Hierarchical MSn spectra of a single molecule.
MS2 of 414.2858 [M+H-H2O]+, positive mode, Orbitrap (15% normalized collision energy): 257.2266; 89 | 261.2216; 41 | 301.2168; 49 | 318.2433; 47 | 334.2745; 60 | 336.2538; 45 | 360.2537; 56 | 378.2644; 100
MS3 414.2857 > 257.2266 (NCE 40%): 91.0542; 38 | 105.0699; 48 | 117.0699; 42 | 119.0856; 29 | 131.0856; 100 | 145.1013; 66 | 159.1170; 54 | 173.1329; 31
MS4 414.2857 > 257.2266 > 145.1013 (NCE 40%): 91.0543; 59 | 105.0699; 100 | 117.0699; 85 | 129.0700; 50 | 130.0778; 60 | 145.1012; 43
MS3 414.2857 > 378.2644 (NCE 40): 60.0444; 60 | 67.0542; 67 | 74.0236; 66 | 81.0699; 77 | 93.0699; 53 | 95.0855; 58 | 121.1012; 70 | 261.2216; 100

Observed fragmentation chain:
C22H40NO6+ -(H4O2)-> C22H36NO4+
Which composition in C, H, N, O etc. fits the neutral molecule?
C22H41NO7
Structural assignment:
CCCCCCC(O)CCCCCCC=CC(O)C(O)C(O)C(NC(C)=O)C(=O)O
Compound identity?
Sphingofungin D
